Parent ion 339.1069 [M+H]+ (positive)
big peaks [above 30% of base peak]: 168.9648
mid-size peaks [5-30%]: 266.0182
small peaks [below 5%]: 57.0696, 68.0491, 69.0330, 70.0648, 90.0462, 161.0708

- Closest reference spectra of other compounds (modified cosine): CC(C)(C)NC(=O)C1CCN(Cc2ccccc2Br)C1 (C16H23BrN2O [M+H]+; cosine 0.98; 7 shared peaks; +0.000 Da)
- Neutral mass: 338.0994
- Candidate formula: C16H23BrN2O
- Peak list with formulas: 266.0182 C12H13BrNO+, 168.9648 C7H6Br+, 70.0648 C4H8N+, 68.0491 C4H6N+, 57.0696 C4H9+
- Moieties: secondary amine, tertiary amine, benzene ring, piperidine, aryl bromide
- Resolved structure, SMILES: CCOc1ccc(Br)cc1CNC1CN2CCC1CC2
- Instrument: Orbitrap ID-X
- Energy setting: NCE 60
